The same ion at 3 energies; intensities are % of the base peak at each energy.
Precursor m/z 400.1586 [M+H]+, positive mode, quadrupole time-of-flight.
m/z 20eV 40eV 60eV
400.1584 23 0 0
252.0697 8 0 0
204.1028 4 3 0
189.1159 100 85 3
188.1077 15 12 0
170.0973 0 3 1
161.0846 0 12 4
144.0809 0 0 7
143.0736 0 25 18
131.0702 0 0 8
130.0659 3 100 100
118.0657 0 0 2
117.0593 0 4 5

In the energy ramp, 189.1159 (C12H15NO+) starts as the base peak and 130.0659 (C9H8N+) ends as it.
- Fragment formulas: 189.1159 C12H15NO+, 188.1077 C12H14NO+, 161.0846 C10H11NO+, 143.0736 C10H9N+, 130.0659 C9H8N+
- Which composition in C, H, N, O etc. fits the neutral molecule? C22H25NO4S
- Structure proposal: c1ccc2c(c1)C1(CCOCC1)CN2S(=O)(=O)c1cccc2c1OC(C)(C)C2
